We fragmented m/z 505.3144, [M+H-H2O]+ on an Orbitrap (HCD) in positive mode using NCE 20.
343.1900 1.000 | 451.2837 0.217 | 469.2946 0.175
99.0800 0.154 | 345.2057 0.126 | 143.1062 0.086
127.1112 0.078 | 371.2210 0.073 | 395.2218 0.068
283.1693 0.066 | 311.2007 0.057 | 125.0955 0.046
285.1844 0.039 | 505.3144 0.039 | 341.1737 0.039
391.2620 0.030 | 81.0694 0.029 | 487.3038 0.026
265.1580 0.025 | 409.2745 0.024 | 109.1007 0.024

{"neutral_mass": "522.3193", "formula": "C29H46O8", "fragments": "469.2946 C29H41O5+; 451.2837 C29H39O4+; 371.2210 C23H31O4+; 345.2057 C21H29O4+; 343.1900 C21H27O4+; 143.1062 C8H15O2+; 127.1112 C8H15O+; 99.0800 C6H11O+", "class": "Lipids and lipid-like molecules / Steroids and steroid derivatives", "smiles": "CC(=O)OC1CC2(C)C(CC1O)C(=O)C=C1C2CCC2(C)C(C(C)(O)C(O)CCC(C)(C)O)CCC12O", "name": "2-O-Acetyl-20-hydroxyecdysone", "main_family": "Asteraceae"}
